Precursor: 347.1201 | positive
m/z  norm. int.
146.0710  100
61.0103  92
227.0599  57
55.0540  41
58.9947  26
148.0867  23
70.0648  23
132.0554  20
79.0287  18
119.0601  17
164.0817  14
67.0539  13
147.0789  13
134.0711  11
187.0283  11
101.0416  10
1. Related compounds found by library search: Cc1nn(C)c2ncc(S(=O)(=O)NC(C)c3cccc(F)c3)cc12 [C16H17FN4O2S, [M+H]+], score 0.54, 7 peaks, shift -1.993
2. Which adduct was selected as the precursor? [M+H]+
3. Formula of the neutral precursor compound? C13H22N4O3S2
4. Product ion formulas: 227.0599 C8H11N4O2S+; 146.0710 C8H8N3+; 61.0103 C2H5S+; 58.9947 C2H3S+; 55.0540 C4H7+
5. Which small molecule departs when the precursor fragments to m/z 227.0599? C5H12OS
6. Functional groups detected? alcohol; sulfonamide; thioether
7. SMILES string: CSCC(C)(O)CNc1ccc(S(=O)(=O)NCC2CC2)nn1
8. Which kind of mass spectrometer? Orbitrap ID-X
9. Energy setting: NCE 60%
